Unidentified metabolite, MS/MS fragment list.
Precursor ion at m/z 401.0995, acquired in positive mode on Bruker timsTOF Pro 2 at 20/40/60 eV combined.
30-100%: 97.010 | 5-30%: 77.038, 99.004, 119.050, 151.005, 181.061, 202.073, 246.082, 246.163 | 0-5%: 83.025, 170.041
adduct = [M+H]+
formula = C20H20N2O3S2
smiles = Cc1ccc(S(=O)(=O)N(CC(=O)NCc2cccs2)c2ccccc2)cc1
name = 2-(N-phenyl-4-methylbenzenesulfonamido)-N-[(thiophen-2-yl)methyl]acetamide
